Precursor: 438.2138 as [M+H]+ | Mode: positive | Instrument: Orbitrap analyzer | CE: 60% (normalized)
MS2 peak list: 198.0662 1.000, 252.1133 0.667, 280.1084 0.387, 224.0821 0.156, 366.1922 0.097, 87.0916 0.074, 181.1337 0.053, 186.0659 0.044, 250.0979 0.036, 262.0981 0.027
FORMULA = C23H27N5O4
FRAGMENTS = 366.1922 C20H24N5O2+, 280.1084 C16H14N3O2+, 252.1133 C15H14N3O+, 224.0821 C13H10N3O+, 198.0662 C11H8N3O+, 186.0659 C10H8N3O+, 181.1337 C10H17N2O+, 87.0916 C4H11N2+
RDBE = 13
SMILES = CCOC(=O)N1CCN(C(=O)C2CCN(c3ncnc4c3oc3ccccc34)CC2)CC1
